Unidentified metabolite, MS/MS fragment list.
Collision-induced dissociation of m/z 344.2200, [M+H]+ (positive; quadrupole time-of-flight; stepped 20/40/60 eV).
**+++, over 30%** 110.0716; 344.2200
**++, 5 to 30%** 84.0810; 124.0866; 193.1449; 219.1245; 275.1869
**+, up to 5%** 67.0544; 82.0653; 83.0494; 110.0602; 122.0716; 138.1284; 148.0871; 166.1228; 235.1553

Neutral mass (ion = [M+H]+): 344.2200 - 1.0073 = 343.2127 Da.
Mass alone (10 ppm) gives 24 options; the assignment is C17H25N7O, error +1.9 ppm, RDBE 9.
Going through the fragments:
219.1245 C11H15N4O+, loss of C6H11N3
193.1449 C10H17N4+, loss of C7H9N3O
124.0866 C6H10N3+, loss of C11H16N4O
110.0716 C5H8N3+, loss of C12H18N4O
84.0810 C5H10N+, loss of C12H16N6O; tetrahydropyridinium (piperidine type)
Cleavage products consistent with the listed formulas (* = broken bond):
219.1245 *C(=O)N1CCC(N(C)c2cccnn2)CC1
193.1449 *N1CCC(N(C)c2cccnn2)CC1
124.0866 *C(C(C)C)n1cncn1
110.0716 *N(C)c1cccnn1
Compound: CC(C)C(C(=O)N1CCC(N(C)c2cccnn2)CC1)n1cncn1; Formula: C17H25N7O
